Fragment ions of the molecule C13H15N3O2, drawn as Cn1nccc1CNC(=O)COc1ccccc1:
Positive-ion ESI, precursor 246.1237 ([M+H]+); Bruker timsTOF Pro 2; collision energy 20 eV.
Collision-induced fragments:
strong (>30%): 83.061 95.061 246.124
medium (5-30%): 110.072 153.090
weak (<5%): 123.056
Ion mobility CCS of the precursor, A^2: 159.5
